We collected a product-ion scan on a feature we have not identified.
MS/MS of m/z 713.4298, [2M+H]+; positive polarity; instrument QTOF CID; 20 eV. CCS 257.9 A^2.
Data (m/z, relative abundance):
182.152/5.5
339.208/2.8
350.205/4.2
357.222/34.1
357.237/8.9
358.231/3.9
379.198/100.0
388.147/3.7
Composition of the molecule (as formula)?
C21H28N2O3
Candidate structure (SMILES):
O=C(NC1COc2ccccc2C1)N1CC2(CCC2)C1C1CCOCC1
Exam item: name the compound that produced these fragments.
N-(3,4-dihydro-2H-1-benzopyran-3-yl)-1-(oxan-4-yl)-2-azaspiro[3.3]heptane-2-carboxamide
